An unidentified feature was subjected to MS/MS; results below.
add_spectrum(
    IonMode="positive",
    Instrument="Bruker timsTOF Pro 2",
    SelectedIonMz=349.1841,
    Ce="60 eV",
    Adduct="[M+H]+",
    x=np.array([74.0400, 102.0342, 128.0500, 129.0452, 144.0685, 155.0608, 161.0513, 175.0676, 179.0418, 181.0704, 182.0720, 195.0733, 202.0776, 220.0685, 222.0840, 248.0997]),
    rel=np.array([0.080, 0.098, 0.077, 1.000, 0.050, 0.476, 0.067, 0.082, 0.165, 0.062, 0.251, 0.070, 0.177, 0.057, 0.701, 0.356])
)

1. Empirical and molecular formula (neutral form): C18H22F2N4O
2. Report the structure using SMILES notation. FC(F)c1nc(N2CCN(CC3CCCO3)CC2)c2ccccc2n1
